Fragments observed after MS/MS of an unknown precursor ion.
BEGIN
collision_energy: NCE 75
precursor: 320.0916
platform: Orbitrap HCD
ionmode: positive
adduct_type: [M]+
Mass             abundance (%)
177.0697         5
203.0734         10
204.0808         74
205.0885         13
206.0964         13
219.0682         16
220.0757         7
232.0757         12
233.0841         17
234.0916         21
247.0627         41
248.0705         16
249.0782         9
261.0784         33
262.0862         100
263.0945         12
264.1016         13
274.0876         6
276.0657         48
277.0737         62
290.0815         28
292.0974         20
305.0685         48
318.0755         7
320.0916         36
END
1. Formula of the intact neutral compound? C19H14NO4+
2. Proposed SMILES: c1c2c(cc3c1OCO3)-c1cc3cc4c(cc3c[n+]1CC2)OCO4
3. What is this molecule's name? Pseudocoptisine
4. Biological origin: Thalictrum przewalskii
